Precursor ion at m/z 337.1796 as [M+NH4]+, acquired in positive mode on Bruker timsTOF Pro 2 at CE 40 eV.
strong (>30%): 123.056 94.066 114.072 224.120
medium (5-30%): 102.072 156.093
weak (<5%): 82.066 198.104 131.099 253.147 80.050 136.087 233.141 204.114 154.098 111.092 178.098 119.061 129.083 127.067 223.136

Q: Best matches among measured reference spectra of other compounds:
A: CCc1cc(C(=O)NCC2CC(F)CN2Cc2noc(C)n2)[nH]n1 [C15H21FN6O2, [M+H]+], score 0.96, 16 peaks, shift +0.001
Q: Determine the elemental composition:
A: C15H21N5OS
Q: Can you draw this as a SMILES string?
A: CCn1ccnc1CN1CCCN(C(=O)c2cscn2)CC1
